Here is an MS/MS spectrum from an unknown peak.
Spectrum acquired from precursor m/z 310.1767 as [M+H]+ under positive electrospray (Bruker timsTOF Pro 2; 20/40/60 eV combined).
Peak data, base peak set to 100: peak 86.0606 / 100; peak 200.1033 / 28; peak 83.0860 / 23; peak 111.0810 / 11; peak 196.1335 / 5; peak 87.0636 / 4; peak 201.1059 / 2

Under [M+H]+, neutral M equals 310.1767 - 1.0073 = 309.1694 Da.
21 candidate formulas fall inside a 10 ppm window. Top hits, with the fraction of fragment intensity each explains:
C15H23N3O4 +1.8 ppm, 96%
C10H24ClN7O2 +4.6 ppm, 96%
C9H24N7O3P +5.2 ppm, 96%
C13H22F3N3O2 +9.7 ppm, 98%
Candidate C15H23N3O4 preferred (+1.8 ppm, RDBE 6); candidates such as C13H22F3N3O2 achieve the same coverage only with more heteroatom kinds.
Sub-formulas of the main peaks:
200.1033 C8H14N3O3+, loss of C7H10O
196.1335 C11H18NO2+, loss of C4H6N2O2
111.0810 C7H11O+, loss of C8H13N3O3
86.0606 C4H8NO+, loss of C11H16N2O3
83.0860 C6H11+, loss of C9H13N3O4
Our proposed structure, COCc1nc(C2COCCN2C(=O)C2CC(C)(C)C2)no1, matches the formula C15H23N3O4.
